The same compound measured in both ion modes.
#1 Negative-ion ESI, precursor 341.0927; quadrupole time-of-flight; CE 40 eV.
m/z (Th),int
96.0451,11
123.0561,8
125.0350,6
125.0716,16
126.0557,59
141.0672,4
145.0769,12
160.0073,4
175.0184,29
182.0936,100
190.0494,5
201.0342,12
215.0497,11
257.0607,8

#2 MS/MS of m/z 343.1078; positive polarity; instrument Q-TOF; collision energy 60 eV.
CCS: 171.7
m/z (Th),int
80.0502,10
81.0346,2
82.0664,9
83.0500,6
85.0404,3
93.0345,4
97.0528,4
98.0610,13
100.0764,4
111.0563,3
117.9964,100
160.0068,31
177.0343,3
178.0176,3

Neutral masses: 342.1000 from 341.0927 as [M-H]-; 342.1005 from 343.1078 as [M+H]+.
What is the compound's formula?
C13H18N4O5S
Determine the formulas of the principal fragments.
from the [M-H]- precursor, 201.0342 C7H9N2O3S-; 182.0936 C8H12N3O2-; 175.0184 C5H7N2O3S-; 126.0557 C6H8NO2-; 125.0716 C6H9N2O-
Molecular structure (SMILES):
Cc1noc(C2CCC(CNS(=O)(=O)c3c(C)noc3C)O2)n1
Name:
3,5-dimethyl-N-{[(2R,5S)-5-(3-methyl-1,2,4-oxadiazol-5-yl)oxolan-2-yl]methyl}-1,2-oxazole-4-sulfonamide
